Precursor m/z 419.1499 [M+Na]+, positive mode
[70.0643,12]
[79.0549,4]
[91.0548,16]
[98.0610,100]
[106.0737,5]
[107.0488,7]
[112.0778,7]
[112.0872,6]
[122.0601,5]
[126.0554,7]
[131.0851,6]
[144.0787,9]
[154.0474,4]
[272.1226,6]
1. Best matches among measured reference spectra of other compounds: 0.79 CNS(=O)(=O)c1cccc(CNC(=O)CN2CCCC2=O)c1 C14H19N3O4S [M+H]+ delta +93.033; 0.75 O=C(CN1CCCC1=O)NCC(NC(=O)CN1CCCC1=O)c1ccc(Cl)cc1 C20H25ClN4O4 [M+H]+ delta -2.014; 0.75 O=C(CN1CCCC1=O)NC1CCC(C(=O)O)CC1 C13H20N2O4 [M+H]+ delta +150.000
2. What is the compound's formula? C21H21FN4O3
3. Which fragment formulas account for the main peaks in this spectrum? 144.0787 C8H11NNa+; 126.0554 C6H8NO2+; 98.0610 C5H8NO+; 91.0548 C7H7+; 70.0643 C4H8N+
4. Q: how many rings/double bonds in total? 13
5. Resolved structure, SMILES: Cc1ccc(NC(=O)CN(C)C(=O)CCc2nc(-c3ccc(F)cc3)no2)cc1
6. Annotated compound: 3-[3-(4-fluorophenyl)-1,2,4-oxadiazol-5-yl]-N-methyl-N-{[(4-methylphenyl)carbamoyl]methyl}propanamide
7. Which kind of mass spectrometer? Bruker timsTOF Pro 2
8. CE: 60 eV
9. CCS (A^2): 195.0
